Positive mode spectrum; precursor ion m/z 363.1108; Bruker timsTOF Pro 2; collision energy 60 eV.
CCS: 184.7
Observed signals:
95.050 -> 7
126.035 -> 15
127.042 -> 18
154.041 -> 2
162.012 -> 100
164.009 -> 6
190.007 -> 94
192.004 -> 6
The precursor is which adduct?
[M+H]+
What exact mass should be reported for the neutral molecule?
362.1033
Assign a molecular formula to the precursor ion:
C18H20ClN2O4+
Annotate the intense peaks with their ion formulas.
190.007 C10H5ClNO+, 162.012 C9H5ClN+, 127.042 C9H5N+
Interpret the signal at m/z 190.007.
C10H5ClNO+
Precursor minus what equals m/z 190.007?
C8H15NO3
What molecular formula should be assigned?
C18H19ClN2O4
Ring/double-bond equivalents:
10
Substructures:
carboxylic acid; amide; benzene ring; pyridine; aryl chloride
Top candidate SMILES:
O=C(NCC(C(=O)O)C1CCOCC1)c1ccc(Cl)c2cccnc12
